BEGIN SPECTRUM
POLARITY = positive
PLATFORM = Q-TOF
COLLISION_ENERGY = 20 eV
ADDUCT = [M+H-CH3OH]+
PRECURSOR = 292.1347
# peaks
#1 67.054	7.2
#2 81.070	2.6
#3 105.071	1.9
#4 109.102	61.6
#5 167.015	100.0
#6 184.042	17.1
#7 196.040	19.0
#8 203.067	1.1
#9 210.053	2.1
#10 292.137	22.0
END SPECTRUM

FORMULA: C17H22FNO4
FRAGMENTS: 196.040 C9H7FNO3+; 184.042 C8H7FNO3+; 167.015 C8H4FO3+; 109.102 C8H13+; 67.054 C5H7+
SMILES: CCCC1(COC)CCCN1C(=O)c1ccc(C(=O)O)cc1F
NAME: 3-fluoro-4-[2-(methoxymethyl)-2-propylpyrrolidine-1-carbonyl]benzoic acid
